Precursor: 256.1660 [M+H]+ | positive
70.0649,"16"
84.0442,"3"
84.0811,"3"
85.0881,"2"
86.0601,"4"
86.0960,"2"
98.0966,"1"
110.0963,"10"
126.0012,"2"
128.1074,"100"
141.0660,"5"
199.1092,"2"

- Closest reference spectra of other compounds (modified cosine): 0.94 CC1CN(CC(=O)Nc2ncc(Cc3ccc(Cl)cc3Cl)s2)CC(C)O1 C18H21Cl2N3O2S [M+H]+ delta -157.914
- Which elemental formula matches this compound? C12H21N3O3
- Assign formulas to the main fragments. 141.0660 C6H9N2O2+; 128.1074 C7H14NO+; 110.0963 C7H12N+; 86.0601 C4H8NO+; 70.0649 C4H8N+
- Canonical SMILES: CC1CN(CC(=O)NC(=O)NC2CC2)CC(C)O1
- Instrument: Bruker timsTOF Pro 2
- Which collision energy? 40 eV
- CCS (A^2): 160.6
